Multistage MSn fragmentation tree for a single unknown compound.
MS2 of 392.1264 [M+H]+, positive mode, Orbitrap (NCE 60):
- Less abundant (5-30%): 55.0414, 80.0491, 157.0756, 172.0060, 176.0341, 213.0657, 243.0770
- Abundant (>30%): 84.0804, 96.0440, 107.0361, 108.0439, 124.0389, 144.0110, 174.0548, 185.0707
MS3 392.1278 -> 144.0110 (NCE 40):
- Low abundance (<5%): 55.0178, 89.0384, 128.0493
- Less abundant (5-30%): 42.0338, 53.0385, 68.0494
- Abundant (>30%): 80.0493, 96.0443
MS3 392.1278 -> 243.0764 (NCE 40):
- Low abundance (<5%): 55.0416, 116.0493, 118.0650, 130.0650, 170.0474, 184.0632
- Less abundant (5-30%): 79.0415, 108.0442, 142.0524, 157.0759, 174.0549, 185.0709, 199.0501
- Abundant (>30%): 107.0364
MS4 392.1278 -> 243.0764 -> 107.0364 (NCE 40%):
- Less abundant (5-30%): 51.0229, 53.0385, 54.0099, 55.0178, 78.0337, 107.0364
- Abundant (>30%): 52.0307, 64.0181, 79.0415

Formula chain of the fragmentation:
C18H22N3O5S+ -(C13H16N2O3)-> C5H6NO2S+
C18H22N3O5S+ -(C5H11NO2S)-> C13H11N2O3+ -(C7H6NO2)-> C6H5NO+
Composition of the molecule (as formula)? C18H21N3O5S. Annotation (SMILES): Cn1cc(S(=O)(=O)N2CCCCC2)cc1C(=O)Nc1ccc2c(c1)OCO2.
